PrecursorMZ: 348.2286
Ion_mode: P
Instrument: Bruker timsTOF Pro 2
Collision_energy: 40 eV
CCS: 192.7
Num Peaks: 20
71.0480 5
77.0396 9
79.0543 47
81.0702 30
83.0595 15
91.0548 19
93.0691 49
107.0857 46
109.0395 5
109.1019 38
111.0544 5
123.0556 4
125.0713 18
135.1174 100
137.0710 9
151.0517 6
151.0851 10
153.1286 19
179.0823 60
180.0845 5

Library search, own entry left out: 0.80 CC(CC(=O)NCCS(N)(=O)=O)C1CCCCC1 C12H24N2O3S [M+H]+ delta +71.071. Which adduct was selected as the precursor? [M+H]+. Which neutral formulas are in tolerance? C19H29N3O3 (+1.2 ppm), C19H29F4N (-6.6 ppm), C16H33N3O3S (-8.5 ppm), C16H30F5NO (-9.9 ppm); 19 CHNOPSFCl formulas within 10 ppm. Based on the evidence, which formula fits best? C19H29N3O3. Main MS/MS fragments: 179.0823 C9H11N2O2+, 135.1174 C10H15+, 109.1019 C8H13+, 107.0857 C8H11+, 93.0691 C7H9+, 91.0548 C7H7+, 81.0702 C6H9+, 79.0543 C6H7+. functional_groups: amide. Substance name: 4-(3-cyclopropyl-1,2,4-oxadiazol-5-yl)-N-{1-oxaspiro[5.5]undecan-4-yl}butanamide. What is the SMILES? n1c(C2CC2)noc1CCCC(=O)NC1CCOC2(CCCCC2)C1.
